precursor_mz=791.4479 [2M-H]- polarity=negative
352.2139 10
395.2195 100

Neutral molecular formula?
C21H28N6O2
Composition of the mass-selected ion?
C42H55N12O4-
Product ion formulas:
395.2195 C21H27N6O2-; 352.2139 C20H26N5O-
What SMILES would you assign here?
CC1CCCN(c2cc(C(=O)N3CCCC(c4cc(C(N)=O)[nH]n4)C3)ccn2)C1
Which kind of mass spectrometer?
Bruker timsTOF Pro 2
Energy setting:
60 eV
CCS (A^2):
271.0
